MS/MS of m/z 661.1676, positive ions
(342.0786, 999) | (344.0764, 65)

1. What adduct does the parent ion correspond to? [2M+Na]+
2. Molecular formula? C16H15ClFN3O
3. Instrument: Bruker timsTOF Pro 2
4. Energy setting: 40 eV
5. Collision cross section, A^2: 251.6
